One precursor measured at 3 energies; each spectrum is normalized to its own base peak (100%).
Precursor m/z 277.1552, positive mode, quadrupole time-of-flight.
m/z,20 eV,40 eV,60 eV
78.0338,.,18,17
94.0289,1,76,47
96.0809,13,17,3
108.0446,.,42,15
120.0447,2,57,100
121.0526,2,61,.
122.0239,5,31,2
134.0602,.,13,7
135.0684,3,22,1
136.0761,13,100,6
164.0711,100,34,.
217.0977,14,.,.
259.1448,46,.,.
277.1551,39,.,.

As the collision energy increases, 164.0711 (C9H10NO2+) gives way to 120.0447 (C7H6NO+) as the dominant ion.
{"adduct": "[M+H]+", "fragments": "259.1448 C15H19N2O2+, 217.0977 C12H13N2O2+, 164.0711 C9H10NO2+, 136.0761 C8H10NO+, 135.0684 C8H9NO+, 134.0602 C8H8NO+, 122.0239 C6H4NO2+, 121.0526 C7H7NO+", "formula": "C15H20N2O3", "smiles": "CCCOc1cccnc1C(=O)N1CC(O)C2(CC2)C1"}
